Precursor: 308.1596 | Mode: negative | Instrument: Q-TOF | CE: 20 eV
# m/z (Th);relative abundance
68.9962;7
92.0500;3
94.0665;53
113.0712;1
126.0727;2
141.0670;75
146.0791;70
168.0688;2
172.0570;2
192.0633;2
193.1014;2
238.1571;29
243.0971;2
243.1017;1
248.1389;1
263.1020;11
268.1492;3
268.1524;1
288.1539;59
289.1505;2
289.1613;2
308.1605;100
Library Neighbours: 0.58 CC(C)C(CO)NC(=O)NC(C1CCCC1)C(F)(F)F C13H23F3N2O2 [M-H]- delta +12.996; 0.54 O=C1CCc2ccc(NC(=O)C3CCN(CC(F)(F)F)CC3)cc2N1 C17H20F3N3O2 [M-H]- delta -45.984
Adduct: [M-H]-
Neutral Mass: 309.1664
Candidate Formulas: C13H22F3N3O2 (+1.5 ppm), C11H19N9O2 (+2.3 ppm), C18H25ClFN (+3.0 ppm), C15H23N3O4 (-6.4 ppm); 18 CHNOPSFCl formulas within 10 ppm
Formula: C13H22F3N3O2
Neutral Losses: FH (hydrogen fluoride) to 288.1539
Groups: amide, urea, trifluoromethyl
Smiles: CC(NC(=O)NC(C1CCCC1)C(F)(F)F)C(=O)N(C)C
Name: (2S)-2-{[(1-cyclopentyl-2,2,2-trifluoroethyl)carbamoyl]amino}-N,N-dimethylpropanamide
